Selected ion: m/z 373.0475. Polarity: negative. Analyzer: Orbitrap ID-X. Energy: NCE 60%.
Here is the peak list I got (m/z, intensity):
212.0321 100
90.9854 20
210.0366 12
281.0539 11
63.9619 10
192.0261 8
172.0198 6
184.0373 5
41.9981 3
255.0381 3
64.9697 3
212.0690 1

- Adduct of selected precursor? [M-H]-
- Which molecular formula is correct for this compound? C15H13F3N2O4S
- Key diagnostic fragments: 41.9981 = cyanate
- Which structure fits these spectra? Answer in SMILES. O=C(c1cc2cccc(C(F)(F)F)c2[nH]c1=O)N1CCS(=O)(=O)CC1
